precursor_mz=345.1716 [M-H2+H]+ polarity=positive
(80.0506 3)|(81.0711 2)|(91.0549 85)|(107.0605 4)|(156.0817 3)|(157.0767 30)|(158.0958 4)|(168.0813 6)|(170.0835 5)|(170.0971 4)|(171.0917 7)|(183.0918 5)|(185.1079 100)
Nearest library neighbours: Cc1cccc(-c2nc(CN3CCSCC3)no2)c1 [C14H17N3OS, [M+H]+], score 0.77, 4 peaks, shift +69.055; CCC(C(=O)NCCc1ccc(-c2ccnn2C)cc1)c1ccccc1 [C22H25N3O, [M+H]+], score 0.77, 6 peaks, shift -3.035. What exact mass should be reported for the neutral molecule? 346.1794. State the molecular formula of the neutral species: C21H22N4O. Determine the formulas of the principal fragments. 185.1079 C12H13N2+; 171.0917 C11H11N2+; 168.0813 C12H10N+; 157.0767 C10H9N2+; 91.0549 C7H7+. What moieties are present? benzene ring, pyridine, pyrrolidine. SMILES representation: c1ccc(Cc2noc(C34CCCC3CN(c3ccccn3)C4)n2)cc1. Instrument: Bruker timsTOF Pro 2. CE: 40 eV. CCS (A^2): 187.1.
